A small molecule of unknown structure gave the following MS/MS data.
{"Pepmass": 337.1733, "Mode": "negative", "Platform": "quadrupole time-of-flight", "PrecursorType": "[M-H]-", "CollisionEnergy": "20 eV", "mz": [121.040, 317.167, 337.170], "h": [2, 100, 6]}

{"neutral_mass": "338.1806", "precursor_ion": "C18H23F2N2O2-", "neutral_losses": "FH (hydrogen fluoride) to 317.167", "formula": "C18H24F2N2O2", "groups": "amide, secondary amine, benzene ring, pyrrolidine", "smiles": "Cc1ccccc1C1(CNC(=O)C2CC(F)(F)CN2)CCOCC1", "name": "4,4-difluoro-N-{[4-(2-methylphenyl)oxan-4-yl]methyl}pyrrolidine-2-carboxamide"}
